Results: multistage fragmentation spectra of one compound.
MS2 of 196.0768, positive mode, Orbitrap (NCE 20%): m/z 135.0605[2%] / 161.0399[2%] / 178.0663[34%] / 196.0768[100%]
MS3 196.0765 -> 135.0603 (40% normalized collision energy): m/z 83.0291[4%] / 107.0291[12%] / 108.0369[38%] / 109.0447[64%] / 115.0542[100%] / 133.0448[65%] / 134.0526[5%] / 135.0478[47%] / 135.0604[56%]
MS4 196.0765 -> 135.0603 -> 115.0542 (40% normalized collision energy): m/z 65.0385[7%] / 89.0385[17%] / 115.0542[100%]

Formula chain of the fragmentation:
C10H11FNO2+ -(CH3NO2)-> C9H8F+ -(FH)-> C9H7+
adduct	[M+H]+
formula	C10H10FNO2
smiles	O=C(O)c1ccc(F)c2c1CNCC2
